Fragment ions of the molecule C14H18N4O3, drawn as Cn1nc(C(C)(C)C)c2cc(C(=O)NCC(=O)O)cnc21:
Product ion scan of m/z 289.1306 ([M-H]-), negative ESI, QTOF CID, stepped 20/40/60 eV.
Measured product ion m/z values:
mz,intensity,formula
188.1193,100,C11H14N3-
243.1248,9,C13H15N4O-
245.1406,64,C13H17N4O-
289.1313,60,C14H17N4O3-
CCS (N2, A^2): 181.2
